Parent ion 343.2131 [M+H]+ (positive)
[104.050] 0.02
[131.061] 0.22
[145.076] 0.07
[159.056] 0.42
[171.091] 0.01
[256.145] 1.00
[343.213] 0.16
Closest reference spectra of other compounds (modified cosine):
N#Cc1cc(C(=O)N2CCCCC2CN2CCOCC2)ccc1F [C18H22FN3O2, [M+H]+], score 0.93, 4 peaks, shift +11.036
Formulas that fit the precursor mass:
C19H26N4O2 (+0.7 ppm), C17H25F3N4 (+7.9 ppm), C16H30N4O2S (-9.1 ppm); 33 CHNOPSFCl formulas within 10 ppm
Neutral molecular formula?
C19H26N4O2
Main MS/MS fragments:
256.145 C15H18N3O+, 159.056 C9H7N2O+, 131.061 C8H7N2+
Losses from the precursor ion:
C4H9NO (morpholine) to 256.145
Give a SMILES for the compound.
Cc1nc2cc(C(=O)N3CCCCC3CN3CCOCC3)ccc2[nH]1
Instrument:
Bruker timsTOF Pro 2
Which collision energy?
20/40/60 eV combined
Collision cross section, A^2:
186.3
